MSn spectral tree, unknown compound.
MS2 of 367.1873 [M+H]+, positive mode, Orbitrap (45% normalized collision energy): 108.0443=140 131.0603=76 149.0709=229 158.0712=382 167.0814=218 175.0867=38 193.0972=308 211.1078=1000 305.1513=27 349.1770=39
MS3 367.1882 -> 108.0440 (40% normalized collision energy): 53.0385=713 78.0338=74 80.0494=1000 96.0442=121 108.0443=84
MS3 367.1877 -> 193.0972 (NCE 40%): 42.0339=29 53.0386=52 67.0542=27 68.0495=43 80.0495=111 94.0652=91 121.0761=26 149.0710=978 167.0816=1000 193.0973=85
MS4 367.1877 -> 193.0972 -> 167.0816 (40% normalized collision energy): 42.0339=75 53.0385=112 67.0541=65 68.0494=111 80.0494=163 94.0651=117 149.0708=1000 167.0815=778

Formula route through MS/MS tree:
C19H23N6O2+ -(C13H17N5O)-> C6H6NO+
C19H23N6O2+ -(C9H10N4)-> C10H13N2O2+ -(C2H2)-> C8H11N2O2+
Candidate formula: C19H22N6O2. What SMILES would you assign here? CC1Cc2c(C(=O)NCc3cccnc3-n3ccnc3)nn(C)c2C(C)O1.
